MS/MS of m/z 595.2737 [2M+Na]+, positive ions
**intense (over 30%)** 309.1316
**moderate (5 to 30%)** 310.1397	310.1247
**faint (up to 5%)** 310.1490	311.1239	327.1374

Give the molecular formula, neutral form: C15H18N4O2. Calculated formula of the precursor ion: C30H36N8NaO4+. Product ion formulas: 309.1316 C15H18N4NaO2+. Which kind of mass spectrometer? Bruker timsTOF Pro 2. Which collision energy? stepped 20/40/60 eV. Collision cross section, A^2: 245.4.
